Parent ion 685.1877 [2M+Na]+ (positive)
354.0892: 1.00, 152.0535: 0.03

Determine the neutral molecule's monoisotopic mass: 331.0991
Composition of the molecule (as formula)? C16H17N3O3S
Q: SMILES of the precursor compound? Cc1cnc(C(NC(=O)c2ccc(C(=O)O)c(C)n2)C2CC2)s1
What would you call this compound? 6-{[cyclopropyl(5-methyl-1,3-thiazol-2-yl)methyl]carbamoyl}-2-methylpyridine-3-carboxylic acid
Instrument: Bruker timsTOF Pro 2
CE: 20/40/60 eV combined
CCS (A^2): 265.0
